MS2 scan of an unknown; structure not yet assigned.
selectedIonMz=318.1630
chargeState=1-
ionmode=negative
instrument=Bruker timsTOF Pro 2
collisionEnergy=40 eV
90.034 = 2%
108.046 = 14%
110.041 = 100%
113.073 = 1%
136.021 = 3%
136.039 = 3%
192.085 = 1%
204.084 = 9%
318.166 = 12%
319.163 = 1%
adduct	[M-H]-
neutral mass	319.1696
precursor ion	C17H21FN3O2-
fragments	204.084 C12H11FNO-; 136.039 C7H6NO2-; 110.041 C6H5FN-; 108.046 C6H6NO-
formula	C17H22FN3O2
rdbe	8
smiles	c1(F)ccc(NC(=O)C2CCN(C(=O)N3CCCC3)CC2)cc1
